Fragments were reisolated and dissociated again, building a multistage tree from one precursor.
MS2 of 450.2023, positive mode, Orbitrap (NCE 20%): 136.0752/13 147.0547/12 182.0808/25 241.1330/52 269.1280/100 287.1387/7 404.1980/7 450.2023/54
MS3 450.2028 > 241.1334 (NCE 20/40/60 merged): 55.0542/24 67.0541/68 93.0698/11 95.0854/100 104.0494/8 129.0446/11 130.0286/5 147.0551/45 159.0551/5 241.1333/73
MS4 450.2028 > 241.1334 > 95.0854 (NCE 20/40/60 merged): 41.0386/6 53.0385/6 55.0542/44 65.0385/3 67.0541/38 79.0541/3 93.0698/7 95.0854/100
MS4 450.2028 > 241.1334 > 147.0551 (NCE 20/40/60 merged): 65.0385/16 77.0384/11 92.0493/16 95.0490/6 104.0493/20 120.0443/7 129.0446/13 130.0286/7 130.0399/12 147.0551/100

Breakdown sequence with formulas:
C25H28N3O5+ -(C10H11NO4)-> C15H17N2O+ -(C8H6N2O)-> C7H11+
C25H28N3O5+ -(C10H11NO4)-> C15H17N2O+ -(C7H10)-> C8H7N2O+
Determine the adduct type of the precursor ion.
[M+H]+
Formula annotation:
C25H27N3O5
2D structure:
O=C(NC(Cc1ccc(O)cc1)C(=O)O)C1CCC(Cn2cnc3ccccc3c2=O)CC1
